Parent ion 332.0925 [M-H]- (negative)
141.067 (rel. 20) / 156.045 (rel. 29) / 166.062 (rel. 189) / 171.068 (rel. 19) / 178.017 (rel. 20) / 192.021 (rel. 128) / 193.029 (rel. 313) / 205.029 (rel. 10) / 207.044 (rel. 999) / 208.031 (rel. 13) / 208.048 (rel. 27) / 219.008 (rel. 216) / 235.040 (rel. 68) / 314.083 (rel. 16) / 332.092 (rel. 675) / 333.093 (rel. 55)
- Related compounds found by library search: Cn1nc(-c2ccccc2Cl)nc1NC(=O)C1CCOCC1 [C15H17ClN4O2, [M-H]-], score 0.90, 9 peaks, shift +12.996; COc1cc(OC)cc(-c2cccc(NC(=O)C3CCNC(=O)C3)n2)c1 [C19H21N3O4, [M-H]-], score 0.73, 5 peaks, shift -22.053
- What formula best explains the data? C15H16ClN5O2
- Determine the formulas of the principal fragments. 219.008 C9H4ClN4O-, 207.044 C9H8ClN4-, 193.029 C8H6ClN4-
- Compound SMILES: CN1C(=O)CCC1C(=O)Nc1nc(-c2ccccc2Cl)nn1C
- Identify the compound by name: (2R)-N-[3-(2-chlorophenyl)-1-methyl-1H-1,2,4-triazol-5-yl]-1-methyl-5-oxopyrrolidine-2-carboxamide
- Instrument: Bruker timsTOF Pro 2
- Energy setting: 40 eV
- Collision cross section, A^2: 183.1
